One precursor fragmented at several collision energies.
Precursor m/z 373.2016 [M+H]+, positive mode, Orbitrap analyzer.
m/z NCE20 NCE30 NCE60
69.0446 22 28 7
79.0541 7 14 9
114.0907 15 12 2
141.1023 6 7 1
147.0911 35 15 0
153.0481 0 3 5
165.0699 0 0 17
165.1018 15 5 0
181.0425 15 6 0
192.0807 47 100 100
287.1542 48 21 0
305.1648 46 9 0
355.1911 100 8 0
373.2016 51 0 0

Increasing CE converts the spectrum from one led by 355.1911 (C23H23N4+) to one led by 192.0807 (C14H10N+).
Formula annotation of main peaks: 355.1911 C23H23N4+; 305.1648 C20H21N2O+; 287.1542 C20H19N2+; 192.0807 C14H10N+; 165.1018 C9H13N2O+; 165.0699 C13H9+; 147.0911 C9H11N2+; 114.0907 C6H12NO+. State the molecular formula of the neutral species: C23H24N4O. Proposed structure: N(Cc1ccc(-c2ccccc2C#N)cc1)C1CC(Cn2cccn2)CC1O.
